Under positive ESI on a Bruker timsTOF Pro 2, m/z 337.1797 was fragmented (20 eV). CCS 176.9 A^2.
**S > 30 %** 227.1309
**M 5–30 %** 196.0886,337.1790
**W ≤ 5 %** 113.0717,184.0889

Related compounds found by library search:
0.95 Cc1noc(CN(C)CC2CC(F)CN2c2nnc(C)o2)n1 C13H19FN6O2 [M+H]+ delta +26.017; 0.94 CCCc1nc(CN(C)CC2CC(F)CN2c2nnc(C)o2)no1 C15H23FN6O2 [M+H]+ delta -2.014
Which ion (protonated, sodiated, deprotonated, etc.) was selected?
[M+H]+
Which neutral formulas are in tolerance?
C15H21FN6O2 (+4.2 ppm), C15H29FN2OS2 (+5.6 ppm), C12H25FN6O2S (-5.8 ppm), C12H25ClF4N4 (+6.1 ppm), C15H29O6P (+6.7 ppm); 39 CHNOPSFCl formulas within 10 ppm
Best-fit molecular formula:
C15H21FN6O2
Elemental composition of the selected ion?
C15H22FN6O2+
Which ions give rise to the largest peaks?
227.1309 C10H16FN4O+, 196.0886 C9H11FN3O+
Annotation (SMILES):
Cc1nnc(N2CC(F)CC2CN(C)Cc2nc(C3CC3)no2)o1
